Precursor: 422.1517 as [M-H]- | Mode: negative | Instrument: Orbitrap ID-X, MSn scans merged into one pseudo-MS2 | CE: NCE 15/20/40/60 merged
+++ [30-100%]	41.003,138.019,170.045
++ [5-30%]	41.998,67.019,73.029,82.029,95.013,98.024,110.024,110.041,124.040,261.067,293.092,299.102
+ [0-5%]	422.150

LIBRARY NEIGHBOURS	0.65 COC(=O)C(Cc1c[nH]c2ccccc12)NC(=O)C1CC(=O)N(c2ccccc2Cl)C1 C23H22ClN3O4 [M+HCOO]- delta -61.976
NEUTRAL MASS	423.1594
FORMULA	C23H22FN3O4
RDBE	14
CLASS	Organic acids and derivatives > Peptidomimetics > Hybrid peptides
SMILES	COC(=O)C(Cc1c[nH]c2ccccc12)NC(=O)C1CC(=O)N(c2ccccc2F)C1
NAME	EiM08-09419
